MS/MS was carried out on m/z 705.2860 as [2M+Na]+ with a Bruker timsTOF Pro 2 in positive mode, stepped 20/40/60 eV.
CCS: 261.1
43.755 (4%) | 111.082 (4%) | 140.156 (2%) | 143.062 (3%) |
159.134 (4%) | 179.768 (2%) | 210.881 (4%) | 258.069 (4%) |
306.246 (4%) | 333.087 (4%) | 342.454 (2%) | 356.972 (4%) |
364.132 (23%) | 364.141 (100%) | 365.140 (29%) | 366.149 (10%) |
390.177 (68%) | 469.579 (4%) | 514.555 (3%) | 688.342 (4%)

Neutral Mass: 341.1488
Formula: C17H19N5O3
Precursor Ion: C34H38N10NaO6+
Smiles: O=C(c1ccccn1)N1CCN(C(=O)c2cc3n(n2)CCCO3)CC1
Name: 1-{5H,6H,7H-pyrazolo[3,2-b][1,3]oxazine-2-carbonyl}-4-(pyridine-2-carbonyl)piperazine
